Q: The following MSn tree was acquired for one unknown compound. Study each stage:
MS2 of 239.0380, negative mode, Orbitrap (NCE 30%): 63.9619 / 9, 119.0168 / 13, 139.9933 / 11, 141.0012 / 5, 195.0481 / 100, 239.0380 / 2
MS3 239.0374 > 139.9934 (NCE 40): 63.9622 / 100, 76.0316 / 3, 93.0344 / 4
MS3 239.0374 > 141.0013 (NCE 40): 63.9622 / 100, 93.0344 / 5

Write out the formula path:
C11H11O4S- -(C5H7O2)-> C6H4O2S-
C11H11O4S- -(C5H6O2)-> C6H5O2S-
1. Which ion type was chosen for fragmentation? [M-H]-
2. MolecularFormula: C11H12O4S
3. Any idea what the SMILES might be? O=C(O)c1ccc(S(=O)(=O)C2CCC2)cc1
